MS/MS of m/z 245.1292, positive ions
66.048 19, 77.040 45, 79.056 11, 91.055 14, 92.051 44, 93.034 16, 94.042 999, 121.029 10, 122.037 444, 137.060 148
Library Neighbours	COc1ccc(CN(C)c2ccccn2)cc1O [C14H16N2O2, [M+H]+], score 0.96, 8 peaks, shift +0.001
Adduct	[M+H]+
Formula	C14H16N2O2
Smiles	COc1ccc(CNc2ccc(C)cn2)cc1O
Instrument	Bruker timsTOF Pro 2
Collision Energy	60 eV
Ccs	156.7
